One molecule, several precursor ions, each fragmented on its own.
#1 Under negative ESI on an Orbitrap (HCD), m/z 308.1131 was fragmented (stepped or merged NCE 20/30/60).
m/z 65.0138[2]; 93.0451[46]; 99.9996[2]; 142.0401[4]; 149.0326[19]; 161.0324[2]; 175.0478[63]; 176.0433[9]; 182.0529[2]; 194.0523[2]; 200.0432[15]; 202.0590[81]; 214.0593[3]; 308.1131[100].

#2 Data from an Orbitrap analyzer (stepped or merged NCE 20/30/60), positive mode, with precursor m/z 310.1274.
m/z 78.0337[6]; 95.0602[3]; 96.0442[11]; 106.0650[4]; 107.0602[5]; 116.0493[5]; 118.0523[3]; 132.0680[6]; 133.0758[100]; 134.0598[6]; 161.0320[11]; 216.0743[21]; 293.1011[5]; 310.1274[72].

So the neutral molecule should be 309.1204 from 308.1131 as [M-H]-; 309.1201 from 310.1274 as [M+H]+.
FORMULA	C14H14F3N5
FRAGMENTS	from the [M+H]+ precursor, 216.0743 C9H9F3N3+; 161.0320 C6H4F3N2+; 133.0758 C8H9N2+; 107.0602 C6H7N2+; 78.0337 C5H4N+
SMILES	Cc1nc(NC2CN(c3ccccn3)C2)cc(C(F)(F)F)n1
